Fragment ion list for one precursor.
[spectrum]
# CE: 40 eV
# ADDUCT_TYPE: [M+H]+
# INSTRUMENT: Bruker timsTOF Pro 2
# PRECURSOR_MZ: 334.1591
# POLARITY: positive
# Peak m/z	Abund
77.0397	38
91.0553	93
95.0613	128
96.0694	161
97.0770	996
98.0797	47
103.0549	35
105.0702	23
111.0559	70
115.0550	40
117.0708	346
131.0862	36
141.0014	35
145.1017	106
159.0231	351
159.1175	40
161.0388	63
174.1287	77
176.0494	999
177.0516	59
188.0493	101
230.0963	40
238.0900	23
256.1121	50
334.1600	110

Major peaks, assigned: 145.1017 C11H13+; 117.0708 C9H9+; 97.0770 C5H9N2+; 96.0694 C5H8N2+; 95.0613 C5H7N2+
Which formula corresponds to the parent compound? C17H23N3O2S
How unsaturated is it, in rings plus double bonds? 8
What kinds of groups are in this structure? sulfonamide, benzene ring, pyrrolidine, pyrazole
Assigned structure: Cc1cnn(C)c1S(=O)(=O)N1CC(C)(C)CC1c1ccccc1
Name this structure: 5-[(4,4-dimethyl-2-phenylpyrrolidin-1-yl)sulfonyl]-1,4-dimethyl-1H-pyrazole
